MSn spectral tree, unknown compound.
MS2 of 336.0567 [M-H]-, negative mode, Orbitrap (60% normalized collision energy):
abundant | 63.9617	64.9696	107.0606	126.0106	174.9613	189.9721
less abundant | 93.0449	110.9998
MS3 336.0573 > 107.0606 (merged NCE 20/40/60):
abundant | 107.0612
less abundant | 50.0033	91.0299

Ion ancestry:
C15H15ClN3O2S- -(C9H8ClNO2S)-> C6H7N2-
Molecular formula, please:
C15H16ClN3O2S
Connectivity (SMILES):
O=S(=O)(NC1CCN(c2ccccn2)C1)c1cccc(Cl)c1
